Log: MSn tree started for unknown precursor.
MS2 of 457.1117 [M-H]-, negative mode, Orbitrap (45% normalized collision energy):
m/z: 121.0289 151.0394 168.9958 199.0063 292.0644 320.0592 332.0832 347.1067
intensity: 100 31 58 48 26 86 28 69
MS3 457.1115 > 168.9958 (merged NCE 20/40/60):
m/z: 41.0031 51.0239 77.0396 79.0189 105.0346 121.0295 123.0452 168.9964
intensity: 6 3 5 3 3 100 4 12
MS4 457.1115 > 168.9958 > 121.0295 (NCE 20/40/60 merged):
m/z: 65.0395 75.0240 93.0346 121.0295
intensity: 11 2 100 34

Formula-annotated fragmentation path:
C19H25N2O7S2- -(C12H20N2O4S)-> C7H5O3S- -(OS)-> C7H5O2-
Q: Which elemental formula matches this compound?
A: C19H26N2O7S2
Q: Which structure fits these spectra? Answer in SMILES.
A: CCN(CC)S(=O)(=O)c1ccc(OC)c(NS(=O)(=O)c2cc(OC)ccc2OC)c1
